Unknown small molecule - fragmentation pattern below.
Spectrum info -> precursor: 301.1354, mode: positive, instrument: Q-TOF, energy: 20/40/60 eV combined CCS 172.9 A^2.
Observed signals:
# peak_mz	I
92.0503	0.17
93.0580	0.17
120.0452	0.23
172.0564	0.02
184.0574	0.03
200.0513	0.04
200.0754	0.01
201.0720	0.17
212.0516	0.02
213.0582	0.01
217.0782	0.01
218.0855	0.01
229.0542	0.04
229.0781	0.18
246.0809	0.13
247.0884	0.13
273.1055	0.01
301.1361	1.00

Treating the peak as [M+H]+ leaves a neutral of 301.1354 - 1.0073 = 300.1281 Da.
Of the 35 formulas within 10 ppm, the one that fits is C17H17FN2O2 (+2.4 ppm, RDBE 10).
Diagnostic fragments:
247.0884 C13H12FN2O2+, loss of C4H6
246.0809 C13H11FN2O2+, loss of C4H7
229.0781 C13H10FN2O+, loss of C4H8O
229.0542 C13H8FNO2+, loss of C4H10N
200.0513 C12H7FNO+, loss of C5H11NO
Result: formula C17H17FN2O2, SMILES Cc1ncccc1C(=O)Nc1cc(F)ccc1OCC1CC1
